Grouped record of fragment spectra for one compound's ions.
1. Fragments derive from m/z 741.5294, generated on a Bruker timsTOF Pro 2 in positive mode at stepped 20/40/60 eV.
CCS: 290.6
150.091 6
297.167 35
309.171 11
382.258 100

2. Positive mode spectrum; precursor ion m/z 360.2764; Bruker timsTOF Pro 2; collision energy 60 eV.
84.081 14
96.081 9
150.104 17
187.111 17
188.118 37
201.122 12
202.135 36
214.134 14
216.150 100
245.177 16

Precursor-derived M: 359.2701 from 741.5294 as [2M+Na]+; 359.2691 from 360.2764 as [M+H]+.
formula: C20H33N5O
fragments: from the [M+H]+ precursor, 245.177 C14H21N4+; 216.150 C13H18N3+; 202.135 C12H16N3+; 188.118 C11H14N3+; 150.104 C8H12N3+
smiles: CN(CC(O)CN1CCC(c2nccc(N3CCCC3)n2)CC1)C1CC1
